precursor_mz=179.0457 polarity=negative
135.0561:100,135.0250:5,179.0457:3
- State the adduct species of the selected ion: [M-H]-
- Possible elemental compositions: C6H10F2N2S (-1.7 ppm), C8H8N2O3 (-2.9 ppm)
- Provide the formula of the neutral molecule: C8H8N2O3
- Structure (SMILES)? CNC(=O)c1ccc(C(=O)O)cn1
- Which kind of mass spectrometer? Orbitrap ID-X
- Collision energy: 20% (normalized)
